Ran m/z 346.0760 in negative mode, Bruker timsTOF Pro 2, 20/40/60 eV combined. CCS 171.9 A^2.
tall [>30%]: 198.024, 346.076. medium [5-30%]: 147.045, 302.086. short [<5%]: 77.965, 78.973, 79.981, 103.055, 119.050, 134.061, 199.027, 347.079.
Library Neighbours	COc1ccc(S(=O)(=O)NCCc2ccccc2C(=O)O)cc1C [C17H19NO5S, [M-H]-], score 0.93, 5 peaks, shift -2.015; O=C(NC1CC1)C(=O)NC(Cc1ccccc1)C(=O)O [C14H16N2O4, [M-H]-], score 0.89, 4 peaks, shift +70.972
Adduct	[M-H]-
Neutral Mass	347.0827
Formula	C17H17NO5S
Smiles	C1Cc2cc(S(=O)(=O)NCCc3ccccc3C(=O)O)ccc2O1
